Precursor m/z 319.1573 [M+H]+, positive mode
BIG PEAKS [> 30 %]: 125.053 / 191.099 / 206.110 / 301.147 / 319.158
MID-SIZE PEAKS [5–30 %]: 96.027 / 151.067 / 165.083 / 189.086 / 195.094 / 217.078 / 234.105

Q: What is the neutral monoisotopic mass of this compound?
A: 318.1492
Q: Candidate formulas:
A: C9H19FN10S (+0.4 ppm), C16H19FN4O2 (+2.6 ppm), C11H19F5N4O (+6.7 ppm), C12H25ClF2N2O3 (-6.8 ppm); 36 CHNOPSFCl formulas within 10 ppm
Q: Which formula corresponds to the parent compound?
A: C16H19FN4O2
Q: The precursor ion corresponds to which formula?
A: C16H20FN4O2+
Q: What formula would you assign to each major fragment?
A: 301.147 C16H18FN4O+, 195.094 C10H12FN2O+, 191.099 C11H12FN2+, 165.083 C9H10FN2+, 151.067 C8H8FN2+, 125.053 C6H6FN2+, 96.027 C5H3FN+
Q: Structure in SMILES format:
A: OC1(Cc2nc(C3CC3)no2)CCCN(c2ccc(F)cn2)C1
Q: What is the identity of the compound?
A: 3-[(3-cyclopropyl-1,2,4-oxadiazol-5-yl)methyl]-1-(5-fluoropyridin-2-yl)piperidin-3-ol
Q: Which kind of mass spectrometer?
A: Bruker timsTOF Pro 2
Q: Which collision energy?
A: stepped 20/40/60 eV
Q: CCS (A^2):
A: 171.4
